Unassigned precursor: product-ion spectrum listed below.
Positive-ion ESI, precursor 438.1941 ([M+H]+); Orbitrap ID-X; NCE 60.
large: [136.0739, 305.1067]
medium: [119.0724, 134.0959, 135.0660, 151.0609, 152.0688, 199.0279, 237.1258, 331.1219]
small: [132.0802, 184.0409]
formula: C23H27N5O2S
groups: sulfone; aniline nitrogen; benzene ring; piperazine; pyrimidine
smiles: Cc1cccc(N2CCN(c3ncc(S(=O)(=O)c4ccc(C)c(C)c4)c(N)n3)CC2)c1
